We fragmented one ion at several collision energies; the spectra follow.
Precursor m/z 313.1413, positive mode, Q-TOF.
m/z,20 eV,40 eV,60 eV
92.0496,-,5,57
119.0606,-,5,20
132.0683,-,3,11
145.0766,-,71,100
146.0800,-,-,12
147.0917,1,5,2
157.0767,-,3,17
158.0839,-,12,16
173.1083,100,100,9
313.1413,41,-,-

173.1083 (C11H13N2+) rules the low-energy spectrum, and 145.0766 (C9H9N2+) rules the high-energy one.
- What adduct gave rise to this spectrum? [M+H]+
- Candidate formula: C15H16N6O2
- Compound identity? N-[1-(1-ethyl-1H-1,3-benzodiazol-2-yl)ethyl]-5-nitropyrimidin-2-amine
- What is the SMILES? CCn1c(C(C)Nc2ncc([N+](=O)[O-])cn2)nc2ccccc21
